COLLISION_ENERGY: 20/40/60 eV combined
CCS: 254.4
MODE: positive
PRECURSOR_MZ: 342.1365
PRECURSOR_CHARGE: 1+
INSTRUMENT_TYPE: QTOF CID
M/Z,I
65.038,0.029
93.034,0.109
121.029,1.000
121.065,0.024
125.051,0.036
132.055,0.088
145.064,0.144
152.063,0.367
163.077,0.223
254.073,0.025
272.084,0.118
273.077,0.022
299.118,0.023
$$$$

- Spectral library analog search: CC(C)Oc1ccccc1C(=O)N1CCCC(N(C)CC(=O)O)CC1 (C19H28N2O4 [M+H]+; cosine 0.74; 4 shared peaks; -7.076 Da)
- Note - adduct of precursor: [M+H]+
- What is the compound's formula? C17H16FN5O2
- Title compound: N-[2-fluoro-5-(1H-1,2,3,4-tetrazol-1-yl)phenyl]-2-(propan-2-yloxy)benzamide
- Annotated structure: CC(C)Oc1ccccc1C(=O)Nc1cc(-n2cnnn2)ccc1F
